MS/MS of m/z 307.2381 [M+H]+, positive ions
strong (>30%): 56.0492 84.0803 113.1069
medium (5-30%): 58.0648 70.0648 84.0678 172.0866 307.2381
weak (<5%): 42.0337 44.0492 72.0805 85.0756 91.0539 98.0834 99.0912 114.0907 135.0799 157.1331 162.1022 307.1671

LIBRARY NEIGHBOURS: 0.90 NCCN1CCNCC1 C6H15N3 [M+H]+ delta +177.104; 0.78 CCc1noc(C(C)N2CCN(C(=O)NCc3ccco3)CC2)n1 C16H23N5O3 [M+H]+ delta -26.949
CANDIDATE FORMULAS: C18H30N2O2 (+0.3 ppm), C11H30N8S (-1.9 ppm), C13H31ClN6 (+3.1 ppm), C15H31FN2O3 (-3.4 ppm)
FORMULA: C18H30N2O2
PRECURSOR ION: C18H31N2O2+
FRAGMENTS: 113.1069 C6H13N2+, 99.0912 C5H11N2+, 91.0539 C7H7+, 84.0803 C5H10N+, 84.0678 C4H8N2+, 70.0648 C4H8N+, 58.0648 C3H8N+, 56.0492 C3H6N+
GROUPS: secondary amine; tertiary amine; benzene ring; piperazine
SMILES: Cc1ccc(C(C)C)c(OCCOCCN2CCNCC2)c1
INSTRUMENT: Orbitrap ID-X
COLLISION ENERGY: NCE 45%
